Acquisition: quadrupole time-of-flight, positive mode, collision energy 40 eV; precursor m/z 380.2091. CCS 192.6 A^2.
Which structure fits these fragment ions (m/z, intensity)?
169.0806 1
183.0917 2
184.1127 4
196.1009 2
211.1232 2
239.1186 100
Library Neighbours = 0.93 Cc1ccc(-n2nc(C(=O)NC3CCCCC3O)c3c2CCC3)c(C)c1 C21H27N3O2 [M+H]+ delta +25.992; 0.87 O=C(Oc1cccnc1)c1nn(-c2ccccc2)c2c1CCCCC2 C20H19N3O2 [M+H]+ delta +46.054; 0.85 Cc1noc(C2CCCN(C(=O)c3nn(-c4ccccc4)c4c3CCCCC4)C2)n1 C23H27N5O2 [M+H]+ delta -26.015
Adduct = [M+H]+
Formula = C21H25N5O2
Fragments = 239.1186 C15H15N2O+
Smiles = Cc1ccc(-n2nc(C(=O)N(C)CCc3noc(C)n3)c3c2CCC3)c(C)c1
